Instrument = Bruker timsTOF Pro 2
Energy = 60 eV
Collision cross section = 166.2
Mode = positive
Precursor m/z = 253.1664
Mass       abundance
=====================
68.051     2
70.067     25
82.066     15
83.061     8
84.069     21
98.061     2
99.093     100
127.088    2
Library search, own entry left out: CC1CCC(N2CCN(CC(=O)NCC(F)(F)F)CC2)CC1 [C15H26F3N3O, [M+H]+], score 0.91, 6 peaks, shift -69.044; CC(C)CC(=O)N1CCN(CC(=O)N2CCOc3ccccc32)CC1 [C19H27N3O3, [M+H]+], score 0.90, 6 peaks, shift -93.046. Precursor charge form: [M+H]+. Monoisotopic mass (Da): 252.1586. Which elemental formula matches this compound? C12H20N4O2. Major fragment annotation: 99.093 C5H11N2+; 84.069 C4H8N2+; 83.061 C4H7N2+; 82.066 C5H8N+; 70.067 C4H8N+. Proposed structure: CC1C(=O)NCCN1Cc1nnc(C(C)(C)C)o1. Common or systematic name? 4-[(5-tert-butyl-1,3,4-oxadiazol-2-yl)methyl]-3-methylpiperazin-2-one.
